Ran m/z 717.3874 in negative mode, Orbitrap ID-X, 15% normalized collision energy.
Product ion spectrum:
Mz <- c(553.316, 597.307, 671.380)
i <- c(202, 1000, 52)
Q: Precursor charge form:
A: [M+HCOO]-
Q: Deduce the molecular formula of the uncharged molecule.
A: C39H52N4O6
Q: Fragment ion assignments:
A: 671.380 C39H51N4O6-; 597.307 C35H41N4O5-
Q: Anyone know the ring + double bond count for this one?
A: 16
Q: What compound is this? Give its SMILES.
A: CC(C)CC(NC(=O)C(Cc1ccccc1)CC(O)C(Cc1ccccc1)NC(=O)OC(C)(C)C)C(=O)NC(Cc1ccccc1)C(N)=O
